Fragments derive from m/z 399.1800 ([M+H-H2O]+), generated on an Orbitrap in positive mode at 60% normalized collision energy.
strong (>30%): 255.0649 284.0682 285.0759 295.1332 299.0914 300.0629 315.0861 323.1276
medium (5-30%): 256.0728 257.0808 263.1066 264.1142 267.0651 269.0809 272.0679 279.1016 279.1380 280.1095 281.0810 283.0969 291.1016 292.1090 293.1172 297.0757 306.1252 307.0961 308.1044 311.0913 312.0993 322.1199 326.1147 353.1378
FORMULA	C23H28O7
SMILES	COc1cc2c(c(OC)c1OC)-c1c(cc3c(c1OC)OCO3)CC(C)C(C)C2O
NAME	Gomisin O
